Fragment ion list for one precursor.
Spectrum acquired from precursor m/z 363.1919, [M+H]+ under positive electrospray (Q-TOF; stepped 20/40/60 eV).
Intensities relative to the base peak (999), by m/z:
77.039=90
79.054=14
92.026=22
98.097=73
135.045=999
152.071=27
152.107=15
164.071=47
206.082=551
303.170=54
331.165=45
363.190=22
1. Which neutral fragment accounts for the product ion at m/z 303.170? C2H4O2
2. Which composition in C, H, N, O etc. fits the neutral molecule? C19H26N2O5
3. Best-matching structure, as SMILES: COc1ccccc1C(=O)NCCC(=O)NC1(C(=O)OC)CCCCC1
